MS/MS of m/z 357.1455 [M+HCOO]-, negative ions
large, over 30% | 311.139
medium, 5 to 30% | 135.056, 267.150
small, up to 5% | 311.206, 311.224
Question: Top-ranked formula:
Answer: C18H20N2O3
Question: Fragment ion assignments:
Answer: 311.139 C18H19N2O3-; 267.150 C17H19N2O-; 135.056 C7H7N2O-
Question: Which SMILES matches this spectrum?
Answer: Cc1ncc(C(=O)O)cc1C(=O)NCc1ccc(C(C)C)cc1
Question: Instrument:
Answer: Orbitrap ID-X
Question: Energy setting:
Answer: 20% (normalized)
